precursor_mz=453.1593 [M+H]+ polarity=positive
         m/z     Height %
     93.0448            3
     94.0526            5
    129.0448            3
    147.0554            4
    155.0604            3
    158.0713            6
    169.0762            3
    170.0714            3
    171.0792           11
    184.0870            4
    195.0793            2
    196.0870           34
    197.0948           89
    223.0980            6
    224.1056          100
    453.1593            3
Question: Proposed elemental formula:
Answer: C23H24N4O4S
Question: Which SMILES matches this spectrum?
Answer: c1cc(NS(=O)(=O)c2ccc(OCC)cc2OCC)ccc1-c1cn2ccc(C)nc2n1
Question: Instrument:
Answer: Orbitrap ID-X, MSn scans merged into one pseudo-MS2
Question: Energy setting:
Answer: merged NCE 20/40/45/60
